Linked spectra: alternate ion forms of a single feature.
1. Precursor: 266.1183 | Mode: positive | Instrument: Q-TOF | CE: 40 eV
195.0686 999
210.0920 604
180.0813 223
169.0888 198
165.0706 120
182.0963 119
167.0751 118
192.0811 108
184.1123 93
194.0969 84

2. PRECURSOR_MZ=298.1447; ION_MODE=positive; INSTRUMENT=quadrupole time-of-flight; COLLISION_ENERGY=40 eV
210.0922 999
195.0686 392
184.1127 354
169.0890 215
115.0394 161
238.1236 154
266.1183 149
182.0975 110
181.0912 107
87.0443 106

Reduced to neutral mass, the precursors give 297.1372 from 266.1183 as [M+H-CH3OH]+; 297.1374 from 298.1447 as [M+H]+.
Formula	C18H19NO3
Fragments	from the [M+H]+ precursor, 210.0922 C14H12NO+, 195.0686 C13H9NO+, 184.1127 C13H14N+, 169.0890 C12H11N+, 115.0394 C5H7O3+
Name	methyl 3-({[1,1'-biphenyl]-2-yl}(methyl)carbamoyl)propanoate
Smiles	COC(=O)CCC(=O)N(C)c1ccccc1-c1ccccc1
